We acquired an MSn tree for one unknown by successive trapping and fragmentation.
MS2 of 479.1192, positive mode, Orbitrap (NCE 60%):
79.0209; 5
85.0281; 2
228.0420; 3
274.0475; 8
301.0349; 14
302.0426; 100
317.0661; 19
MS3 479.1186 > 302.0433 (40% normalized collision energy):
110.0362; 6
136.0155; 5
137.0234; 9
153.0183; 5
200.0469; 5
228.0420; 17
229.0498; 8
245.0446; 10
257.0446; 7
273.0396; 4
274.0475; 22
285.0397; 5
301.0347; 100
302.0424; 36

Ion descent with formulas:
C22H23O12+ -(C7H13O5)-> C15H10O7+
adduct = [M+H]+
formula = C22H22O12
smiles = COc1c(-c2ccc(O)c(OC3OC(CO)C(O)C(O)C3O)c2)oc2cc(O)cc(O)c2c1=O
